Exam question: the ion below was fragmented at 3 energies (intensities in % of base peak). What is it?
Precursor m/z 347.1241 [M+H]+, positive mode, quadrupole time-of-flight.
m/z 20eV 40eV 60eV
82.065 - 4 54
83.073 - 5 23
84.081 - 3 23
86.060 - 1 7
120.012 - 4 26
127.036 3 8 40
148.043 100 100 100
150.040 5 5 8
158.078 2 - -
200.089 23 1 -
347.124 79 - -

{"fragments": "200.089 C10H12F2NO+, 148.043 C5H10NO2S+, 127.036 C7H5F2+, 120.012 C3H6NO2S+, 84.081 C5H10N+, 83.073 C5H9N+, 82.065 C5H8N+", "formula": "C15H20F2N2O3S", "smiles": "CN1CCS(=O)(=O)CC1CC(=O)N(C)Cc1ccc(F)cc1F"}
